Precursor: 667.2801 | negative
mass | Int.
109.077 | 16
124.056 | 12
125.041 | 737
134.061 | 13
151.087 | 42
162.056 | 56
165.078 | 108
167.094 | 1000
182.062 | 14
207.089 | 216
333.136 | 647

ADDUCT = [2M-H]-
FORMULA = C16H19FN4O3
PRECURSOR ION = C32H37F2N8O6-
SMILES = Cc1ccc(F)c(OCC(=O)N2CCC(c3nc(=O)[nH][nH]3)CC2)c1
INSTRUMENT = Bruker timsTOF Pro 2
COLLISION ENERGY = 60 eV
CCS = 265.3
